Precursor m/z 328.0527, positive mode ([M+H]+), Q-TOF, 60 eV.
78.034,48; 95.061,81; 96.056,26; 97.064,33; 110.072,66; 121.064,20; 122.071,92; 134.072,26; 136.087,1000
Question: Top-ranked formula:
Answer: C13H14ClN3O3S
Question: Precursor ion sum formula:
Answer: C13H15ClN3O3S+
Question: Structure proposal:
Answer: O=S1(=O)CCc2nnc(COc3ccc(Cl)cc3)n2CC1
